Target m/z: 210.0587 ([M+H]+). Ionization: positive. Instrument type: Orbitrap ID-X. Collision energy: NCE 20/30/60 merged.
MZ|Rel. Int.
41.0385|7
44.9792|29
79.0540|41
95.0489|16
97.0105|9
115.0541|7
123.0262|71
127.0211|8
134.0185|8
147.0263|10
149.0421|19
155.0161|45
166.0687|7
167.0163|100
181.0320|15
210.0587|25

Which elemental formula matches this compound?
C10H11NO2S
MS2 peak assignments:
167.0163 C8H7O2S+; 155.0161 C7H7O2S+; 149.0421 C9H9S+
Key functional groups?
carboxylic acid; tertiary amine; thiophene
Any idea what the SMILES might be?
C1c2cc(C(=O)O)sc2CN1C1CC1
Library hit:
5-cyclopropyl-5,6-dihydro-4H-thieno[2,3-c]pyrrole-2-carboxylic acid
